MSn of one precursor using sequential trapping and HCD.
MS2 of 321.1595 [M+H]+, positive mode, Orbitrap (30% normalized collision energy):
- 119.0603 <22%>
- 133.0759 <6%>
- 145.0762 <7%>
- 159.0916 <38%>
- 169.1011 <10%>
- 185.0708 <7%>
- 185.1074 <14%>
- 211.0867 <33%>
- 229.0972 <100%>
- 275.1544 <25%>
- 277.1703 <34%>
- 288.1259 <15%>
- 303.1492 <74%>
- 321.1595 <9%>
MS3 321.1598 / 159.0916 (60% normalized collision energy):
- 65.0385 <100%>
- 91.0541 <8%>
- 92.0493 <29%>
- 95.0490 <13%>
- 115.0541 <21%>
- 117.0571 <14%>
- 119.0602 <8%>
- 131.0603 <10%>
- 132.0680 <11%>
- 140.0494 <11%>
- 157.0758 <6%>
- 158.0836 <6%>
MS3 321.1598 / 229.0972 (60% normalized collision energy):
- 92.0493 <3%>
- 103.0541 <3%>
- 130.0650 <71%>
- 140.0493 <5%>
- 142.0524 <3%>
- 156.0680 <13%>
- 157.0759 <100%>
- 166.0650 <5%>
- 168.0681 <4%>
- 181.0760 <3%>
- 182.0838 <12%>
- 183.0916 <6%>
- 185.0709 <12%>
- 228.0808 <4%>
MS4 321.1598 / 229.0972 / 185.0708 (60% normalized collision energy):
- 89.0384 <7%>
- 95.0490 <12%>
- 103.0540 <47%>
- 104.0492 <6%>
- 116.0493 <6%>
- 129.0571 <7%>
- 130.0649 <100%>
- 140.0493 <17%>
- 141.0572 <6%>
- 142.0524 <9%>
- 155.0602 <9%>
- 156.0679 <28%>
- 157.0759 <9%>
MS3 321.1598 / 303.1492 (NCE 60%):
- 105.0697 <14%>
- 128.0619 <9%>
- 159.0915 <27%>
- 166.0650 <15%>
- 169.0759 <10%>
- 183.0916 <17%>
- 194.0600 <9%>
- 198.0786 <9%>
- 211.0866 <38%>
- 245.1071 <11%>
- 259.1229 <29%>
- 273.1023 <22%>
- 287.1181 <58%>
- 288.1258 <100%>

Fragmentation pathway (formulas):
C20H21N2O2+, minus C10H10O2 gives C10H11N2+
C20H21N2O2+, minus C7H8 gives C13H13N2O2+, minus C2H4O gives C11H9N2O+
C20H21N2O2+, minus H2O gives C20H19N2O+
Which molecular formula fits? C20H20N2O2
Top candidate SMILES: Cc1ccc(C2Nc3ccccc3NC3=C2C(=O)OC(C)C3)cc1
What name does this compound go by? 3-methyl-11-(4-methylphenyl)-4,5,10,11-tetrahydropyrano[4,3-b][1,5]benzodiazepin-1(3H)-one
